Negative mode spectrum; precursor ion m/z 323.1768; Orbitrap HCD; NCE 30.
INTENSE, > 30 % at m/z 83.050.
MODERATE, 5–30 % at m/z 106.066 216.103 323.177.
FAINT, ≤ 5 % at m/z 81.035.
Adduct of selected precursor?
[M-H]-
What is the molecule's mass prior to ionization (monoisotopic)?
324.1838
Formula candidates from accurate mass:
C11H26FN6O2P (+0.6 ppm), C20H24N2O2 (+0.9 ppm), C13H24N8S (-1.2 ppm), C12H28N4O4S (+2.9 ppm); 15 CHNOPSFCl formulas within 5 ppm
Predicted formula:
C20H24N2O2
Give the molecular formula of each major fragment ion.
216.103 C13H14NO2-; 106.066 C7H8N-; 83.050 C5H7O-
Assigned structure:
c1ccc(C)cc1NC(=O)CCCCC(=O)Nc1cccc(C)c1
